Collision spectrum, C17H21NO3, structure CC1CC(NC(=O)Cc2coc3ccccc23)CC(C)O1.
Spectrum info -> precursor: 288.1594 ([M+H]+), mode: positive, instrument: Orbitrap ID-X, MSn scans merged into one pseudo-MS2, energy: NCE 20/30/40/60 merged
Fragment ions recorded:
strong (>30%): 69.0696 [C5H9+] 103.0541 [C8H7+] 131.0490 [C9H7O+] 176.0706 [C10H10NO2+]
medium (5-30%): 41.0385 [C3H5+] 44.0494 [C2H6N+] 77.0385 [C6H5+] 95.0491 [C6H7O+] 95.0854 [C7H11+] 105.0697 [C8H9+] 128.0620 129.0698 157.0647 159.0440 [C10H7O2+] 202.0863 [C12H12NO2+] 288.1599 [C17H22NO3+]
